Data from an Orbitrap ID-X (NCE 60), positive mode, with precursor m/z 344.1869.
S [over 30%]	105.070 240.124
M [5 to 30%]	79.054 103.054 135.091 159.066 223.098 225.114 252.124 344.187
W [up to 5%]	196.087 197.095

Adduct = [M+H]+
Neutral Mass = 343.1797
Formula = C21H21N5
Fragments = 240.124 C13H14N5+, 225.114 C13H13N4+, 223.098 C13H11N4+, 105.070 C8H9+, 79.054 C6H7+
Smiles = c1cccc(CCNc2nnc(C)c3c(C)n(-c4ccccc4)nc23)c1
